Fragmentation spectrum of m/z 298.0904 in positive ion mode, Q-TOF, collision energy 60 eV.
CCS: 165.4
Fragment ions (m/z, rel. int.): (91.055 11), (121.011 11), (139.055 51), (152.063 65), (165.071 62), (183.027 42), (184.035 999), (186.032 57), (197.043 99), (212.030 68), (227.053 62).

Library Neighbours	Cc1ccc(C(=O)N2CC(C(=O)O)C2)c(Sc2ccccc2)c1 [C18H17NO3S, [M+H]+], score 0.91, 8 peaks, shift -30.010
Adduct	[M+H-NH3]+
Neutral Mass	314.1089
Candidate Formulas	C15H12F2N6 (+1.7 ppm), C17H18N2O2S (+2.5 ppm), C14H19F5S (-9.8 ppm); 52 CHNOPSFCl formulas within 10 ppm
Formula	C17H18N2O2S
Fragments	212.030 C13H8OS+; 197.043 C13H9S+; 184.035 C12H8S+
Rdbe	10
Groups	amide, benzene ring
Smiles	Cc1ccc(C(=O)NC(C)C(N)=O)c(Sc2ccccc2)c1
